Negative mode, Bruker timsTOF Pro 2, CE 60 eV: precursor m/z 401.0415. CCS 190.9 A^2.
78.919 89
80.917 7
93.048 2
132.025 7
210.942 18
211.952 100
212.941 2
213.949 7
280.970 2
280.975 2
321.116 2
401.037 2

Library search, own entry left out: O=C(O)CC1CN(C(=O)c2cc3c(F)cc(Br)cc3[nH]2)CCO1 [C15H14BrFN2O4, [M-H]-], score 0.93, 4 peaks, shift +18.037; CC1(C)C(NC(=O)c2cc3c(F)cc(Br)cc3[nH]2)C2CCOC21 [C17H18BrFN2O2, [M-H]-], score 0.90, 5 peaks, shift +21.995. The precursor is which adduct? [M-H]-. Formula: C18H16BrFN4O. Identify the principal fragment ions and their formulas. 211.952 C8H4BrFN-; 210.942 C8H3BrFN-; 132.025 C8H3FN-; 78.919 Br-. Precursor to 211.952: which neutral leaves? C10H11N3O. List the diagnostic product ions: 78.919 = bromide. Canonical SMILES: O=C(c1cc2c(F)cc(Br)cc2[nH]1)N1CCC(c2cnccn2)CC1. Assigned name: 6-bromo-4-fluoro-2-[4-(pyrazin-2-yl)piperidine-1-carbonyl]-1H-indole.
